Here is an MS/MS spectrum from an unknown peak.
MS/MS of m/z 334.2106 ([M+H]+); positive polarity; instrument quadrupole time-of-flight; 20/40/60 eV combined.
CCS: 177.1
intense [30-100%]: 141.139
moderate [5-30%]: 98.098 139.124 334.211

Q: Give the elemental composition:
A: C16H26F3N3O
Q: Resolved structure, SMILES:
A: C(NC(=O)N1CCN2CCCCC2C1)(C1CCCC1)C(F)(F)F
